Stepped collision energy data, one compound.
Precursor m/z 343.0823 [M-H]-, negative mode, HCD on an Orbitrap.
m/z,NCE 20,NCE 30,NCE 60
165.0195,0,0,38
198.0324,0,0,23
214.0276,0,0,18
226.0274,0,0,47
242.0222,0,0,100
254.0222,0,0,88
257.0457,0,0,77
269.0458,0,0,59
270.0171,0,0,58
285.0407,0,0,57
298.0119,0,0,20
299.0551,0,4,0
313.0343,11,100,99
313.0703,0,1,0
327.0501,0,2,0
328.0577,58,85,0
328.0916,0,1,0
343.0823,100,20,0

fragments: 328.0577 C17H12O7-; 313.0343 C16H9O7-; 285.0407 C15H9O6-; 269.0458 C15H9O5-
formula: C18H16O7
np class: Shikimates and Phenylpropanoids; Flavonoids
name: Ayanin
smiles: COc1cc(O)c2c(=O)c(OC)c(-c3ccc(OC)c(O)c3)oc2c1
